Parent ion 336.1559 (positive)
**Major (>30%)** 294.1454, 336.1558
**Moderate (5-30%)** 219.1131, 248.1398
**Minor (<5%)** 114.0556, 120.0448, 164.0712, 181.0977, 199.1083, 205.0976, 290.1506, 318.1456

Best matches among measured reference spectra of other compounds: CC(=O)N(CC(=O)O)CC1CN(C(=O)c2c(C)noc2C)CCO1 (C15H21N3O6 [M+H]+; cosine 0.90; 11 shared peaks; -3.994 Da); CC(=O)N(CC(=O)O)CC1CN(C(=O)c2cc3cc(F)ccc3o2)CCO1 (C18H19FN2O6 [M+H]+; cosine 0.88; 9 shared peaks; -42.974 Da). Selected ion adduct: [M+H]+. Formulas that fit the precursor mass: C22H19F2N (+0.2 ppm), C16H21N3O5 (+1.5 ppm), C10H22N7O4P (+4.6 ppm); 43 CHNOPSFCl formulas within 10 ppm. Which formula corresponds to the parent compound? C16H21N3O5. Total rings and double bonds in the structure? 8. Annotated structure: CC(=O)N(CC(=O)O)CC1CN(C(=O)c2cncc(C)c2)CCO1. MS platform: Bruker timsTOF Pro 2. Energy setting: 20 eV. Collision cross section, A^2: 174.6.
